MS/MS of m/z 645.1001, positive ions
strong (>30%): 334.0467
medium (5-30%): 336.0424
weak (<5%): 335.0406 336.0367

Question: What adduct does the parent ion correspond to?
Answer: [2M+Na]+
Question: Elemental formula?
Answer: C13H14FN3OS2
Question: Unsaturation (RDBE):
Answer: 8
Question: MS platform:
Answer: Bruker timsTOF Pro 2
Question: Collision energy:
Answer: 40 eV
Question: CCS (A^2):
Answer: 237.0
